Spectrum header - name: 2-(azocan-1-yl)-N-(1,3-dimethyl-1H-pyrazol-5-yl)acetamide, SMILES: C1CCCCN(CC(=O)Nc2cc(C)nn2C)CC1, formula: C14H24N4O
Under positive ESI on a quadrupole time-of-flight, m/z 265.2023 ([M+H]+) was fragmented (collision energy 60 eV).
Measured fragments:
**LARGE (> 30 %)** 126.128
**MEDIUM (5–30 %)** 83.086	84.081
**SMALL (≤ 5 %)** 76.030	82.065	95.086	112.088
